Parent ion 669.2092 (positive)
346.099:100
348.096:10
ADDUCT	[2M+Na]+
FORMULA	C18H17N3OS
RDBE	12
INSTRUMENT	Bruker timsTOF Pro 2
COLLISION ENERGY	20 eV
CCS	265.8
